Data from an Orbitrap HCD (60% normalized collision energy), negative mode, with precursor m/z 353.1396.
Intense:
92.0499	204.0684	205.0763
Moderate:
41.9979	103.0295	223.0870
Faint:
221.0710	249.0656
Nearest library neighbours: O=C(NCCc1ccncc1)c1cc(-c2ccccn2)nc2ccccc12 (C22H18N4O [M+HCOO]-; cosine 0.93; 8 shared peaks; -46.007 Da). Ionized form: [M-H]-. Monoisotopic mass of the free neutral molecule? 354.1481. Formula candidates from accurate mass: C21H22O5 (+0.4 ppm), C22H18N4O (-3.3 ppm), C15H31O3PS2 (+4.7 ppm); 33 CHNOPSFCl formulas within 5 ppm. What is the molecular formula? C22H18N4O. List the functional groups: amide; benzene ring; pyridine. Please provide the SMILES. c12ccccc1c(C(=O)NCCc1ccncc1)cc(-c1ccncc1)n2. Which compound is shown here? 2-(pyridin-4-yl)-N-[2-(pyridin-4-yl)ethyl]quinoline-4-carboxamide.
